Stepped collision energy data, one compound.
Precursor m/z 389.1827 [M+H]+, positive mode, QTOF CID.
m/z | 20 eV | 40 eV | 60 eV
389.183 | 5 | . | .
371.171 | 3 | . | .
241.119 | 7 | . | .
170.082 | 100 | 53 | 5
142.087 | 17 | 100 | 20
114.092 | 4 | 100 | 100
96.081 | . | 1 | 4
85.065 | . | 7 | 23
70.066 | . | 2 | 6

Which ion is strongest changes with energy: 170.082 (C8H12NO3+) at the low end, 114.092 (C6H12NO+) at the high end.
Assign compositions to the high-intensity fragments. 170.082 C8H12NO3+, 142.087 C7H12NO2+, 114.092 C6H12NO+, 85.065 C5H9O+
Composition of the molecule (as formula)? C19H24N4O5
Identify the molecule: 2-(3-hydroxy-2-oxoazepan-1-yl)-N-{1-[3-(2-methoxyphenyl)-1,2,4-oxadiazol-5-yl]ethyl}acetamide
Structure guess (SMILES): COc1ccccc1-c1noc(C(C)NC(=O)CN2CCCCC(O)C2=O)n1
